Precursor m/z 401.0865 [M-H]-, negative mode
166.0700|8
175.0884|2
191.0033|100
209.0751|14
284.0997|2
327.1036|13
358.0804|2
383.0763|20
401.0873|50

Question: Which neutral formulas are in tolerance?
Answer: C18H21Cl2F5 (-0.7 ppm), C17H18N6O2S2 (+1.3 ppm), C19H25Cl2O3P (+4.8 ppm), C11H18Cl2F2N8O2 (+9.9 ppm), C10H18F4N2O10 (+10.0 ppm); 220 CHNOPSFCl formulas within 10 ppm
Question: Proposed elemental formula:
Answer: C17H18N6O2S2
Question: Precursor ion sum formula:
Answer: C17H17N6O2S2-
Question: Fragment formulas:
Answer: 383.0763 C17H15N6OS2-, 209.0751 C10H13N2OS-, 191.0033 C7H3N4OS-
Question: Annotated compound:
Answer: 6-methyl-2-[2-(9H-purin-6-ylsulfanyl)acetamido]-4,5,6,7-tetrahydro-1-benzothiophene-3-carboxamide
Question: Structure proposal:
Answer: CC1CCc2c(sc(NC(=O)CSc3ncnc4[nH]cnc34)c2C(N)=O)C1
Question: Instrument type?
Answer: Bruker timsTOF Pro 2
Question: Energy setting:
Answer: 20 eV
Question: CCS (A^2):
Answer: 196.9
